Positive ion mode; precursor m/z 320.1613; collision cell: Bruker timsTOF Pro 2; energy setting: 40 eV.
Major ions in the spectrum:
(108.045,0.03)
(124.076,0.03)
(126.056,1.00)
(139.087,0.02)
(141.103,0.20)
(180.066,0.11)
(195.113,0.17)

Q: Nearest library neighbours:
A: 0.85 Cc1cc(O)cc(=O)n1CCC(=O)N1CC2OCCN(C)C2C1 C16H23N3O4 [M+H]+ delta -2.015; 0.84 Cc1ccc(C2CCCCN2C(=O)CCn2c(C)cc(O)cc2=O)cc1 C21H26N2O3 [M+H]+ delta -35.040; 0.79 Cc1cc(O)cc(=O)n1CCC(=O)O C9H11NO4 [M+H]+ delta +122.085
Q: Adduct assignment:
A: [M+H]+
Q: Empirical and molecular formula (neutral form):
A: C16H21N3O4
Q: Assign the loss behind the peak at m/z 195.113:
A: C6H7NO2
Q: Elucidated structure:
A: Cc1cc(O)cc(=O)n1CCC(=O)N1CCCC2C(=O)NCC21
